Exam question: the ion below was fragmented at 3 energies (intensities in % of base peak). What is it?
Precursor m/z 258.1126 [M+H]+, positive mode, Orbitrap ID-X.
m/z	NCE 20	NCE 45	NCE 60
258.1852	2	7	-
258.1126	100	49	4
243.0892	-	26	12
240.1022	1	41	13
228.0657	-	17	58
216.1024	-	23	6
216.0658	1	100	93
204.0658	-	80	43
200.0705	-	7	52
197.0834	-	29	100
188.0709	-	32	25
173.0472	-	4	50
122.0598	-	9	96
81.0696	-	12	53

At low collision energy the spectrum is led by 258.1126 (C15H16NO3+); at high energy, 197.0834 (C13H11NO+) takes over.
Question: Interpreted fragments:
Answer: 243.0892 C14H13NO3+, 240.1022 C15H14NO2+, 228.0657 C13H10NO3+, 216.1024 C13H14NO2+, 216.0658 C12H10NO3+, 200.0705 C12H10NO2+, 197.0834 C13H11NO+, 188.0709 C11H10NO2+
Question: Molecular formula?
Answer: C15H15NO3
Question: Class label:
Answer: Organoheterocyclic compounds > Quinolines and derivatives > Quinolones and derivatives
Question: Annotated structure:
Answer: COc1ccc2[nH]c(=O)c3c(c2c1)OC(C)(C)C=C3
Question: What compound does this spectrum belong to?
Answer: Haplamine
Question: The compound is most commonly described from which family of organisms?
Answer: Rutaceae
